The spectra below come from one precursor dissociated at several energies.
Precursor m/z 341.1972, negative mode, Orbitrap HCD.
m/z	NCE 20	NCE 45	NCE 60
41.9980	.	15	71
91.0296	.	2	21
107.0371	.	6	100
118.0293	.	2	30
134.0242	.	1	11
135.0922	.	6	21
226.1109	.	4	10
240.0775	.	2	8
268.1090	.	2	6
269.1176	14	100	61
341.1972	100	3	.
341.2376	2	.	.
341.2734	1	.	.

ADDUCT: [M-H]-
FRAGMENTS: 269.1176 C15H15N3O2-, 226.1109 C14H14N2O-, 135.0922 C8H11N2-, 134.0242 C7H4NO2-, 118.0293 C7H4NO-, 91.0296 C5H3N2-, 41.9980 CNO-
FORMULA: C19H26N4O2
SMILES: N(C)(C)CCOc1ccc(NC(=O)c2n[nH]c3c2CCCCC3)cc1
